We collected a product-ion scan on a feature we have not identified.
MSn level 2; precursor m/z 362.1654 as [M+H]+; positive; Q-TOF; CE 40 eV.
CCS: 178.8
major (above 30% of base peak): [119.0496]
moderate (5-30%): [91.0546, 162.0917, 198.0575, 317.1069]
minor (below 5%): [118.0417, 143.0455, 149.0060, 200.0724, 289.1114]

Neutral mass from [M+H]+: 362.1654 - 1.0073 = 361.1581 Da.
67 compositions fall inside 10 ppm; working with C17H23N5O2S (+2.4 ppm; RDBE 9).
Can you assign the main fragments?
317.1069 C15H17N4O2S+, loss of dimethylamine or ethylamine (C2H7N)
289.1114 C14H17N4OS+, loss of C3H7NO
162.0917 C10H12NO+, loss of C7H12N4OS
119.0496 C8H7O+, loss of C9H17N5OS
91.0546 C7H7+, loss of C10H17N5O2S; benzyl/tropylium
Output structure CN(C)C(=O)c1cccc(CSc2nnc(N3CCOCC3)n2C)c1, formula C17H23N5O2S.
